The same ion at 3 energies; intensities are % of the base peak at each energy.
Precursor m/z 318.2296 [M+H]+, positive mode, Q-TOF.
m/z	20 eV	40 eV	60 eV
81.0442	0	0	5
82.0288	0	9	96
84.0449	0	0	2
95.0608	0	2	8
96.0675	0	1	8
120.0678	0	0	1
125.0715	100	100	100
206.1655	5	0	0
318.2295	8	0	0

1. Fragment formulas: 125.0715 C6H9N2O+; 82.0288 C4H4NO+
2. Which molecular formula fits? C17H27N5O
3. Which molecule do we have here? {[(2R,3S)-1-ethyl-2-(1-methyl-1H-pyrazol-4-yl)piperidin-3-yl]methyl}(methyl)[(1,2-oxazol-3-yl)methyl]amine
4. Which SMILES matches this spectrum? CCN1CCCC(CN(C)Cc2ccon2)C1c1cnn(C)c1
